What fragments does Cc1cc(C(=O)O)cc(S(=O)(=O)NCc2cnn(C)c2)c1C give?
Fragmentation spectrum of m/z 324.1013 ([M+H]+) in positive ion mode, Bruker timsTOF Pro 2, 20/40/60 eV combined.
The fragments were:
77.039 | 40 (C6H5+)
83.061 | 175 (C4H7N2+)
91.055 | 22 (C7H7+)
95.061 | 999 (C5H7N2+)
103.055 | 28 (C8H7+)
105.070 | 24 (C8H9+)
110.072 | 100 (C5H8N3+)
121.065 | 44 (C8H9O+)
133.066 | 40 (C9H9O+)
149.060 | 153 (C9H9O2+)
306.092 | 775 (C14H16N3O3S+)
324.102 | 277 (C14H18N3O4S+)
Ion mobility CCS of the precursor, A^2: 166.2
